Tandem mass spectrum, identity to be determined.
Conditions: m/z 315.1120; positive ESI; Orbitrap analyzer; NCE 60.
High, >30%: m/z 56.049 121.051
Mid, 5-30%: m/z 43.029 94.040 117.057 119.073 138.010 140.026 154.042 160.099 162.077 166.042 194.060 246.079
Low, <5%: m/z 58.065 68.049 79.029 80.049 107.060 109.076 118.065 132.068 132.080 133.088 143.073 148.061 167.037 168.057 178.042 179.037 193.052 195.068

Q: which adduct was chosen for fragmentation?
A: [M+H]+
Q: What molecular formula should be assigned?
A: C15H15ClN6
Q: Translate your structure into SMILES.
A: Clc1ccc(N2CCN(c3ccc4nncn4n3)CC2)cc1
